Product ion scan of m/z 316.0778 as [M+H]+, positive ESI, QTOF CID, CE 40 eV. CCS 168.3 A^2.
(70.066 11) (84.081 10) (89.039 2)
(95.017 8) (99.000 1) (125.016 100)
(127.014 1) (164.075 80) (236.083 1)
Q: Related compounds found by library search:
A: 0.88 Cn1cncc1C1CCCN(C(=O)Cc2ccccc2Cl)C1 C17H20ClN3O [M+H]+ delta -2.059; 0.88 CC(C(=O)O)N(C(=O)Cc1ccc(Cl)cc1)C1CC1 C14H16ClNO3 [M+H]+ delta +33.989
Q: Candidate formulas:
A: C10H19FNO5PS (-0.1 ppm), C14H18ClNO3S (+3.0 ppm), C9H10FN7O5 (-7.0 ppm); 60 CHNOPSFCl formulas within 10 ppm
Q: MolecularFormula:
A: C14H18ClNO3S
Q: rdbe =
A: 6
Q: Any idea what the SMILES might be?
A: c1(CC(=O)N2CCCC2CS(C)(=O)=O)ccc(Cl)cc1
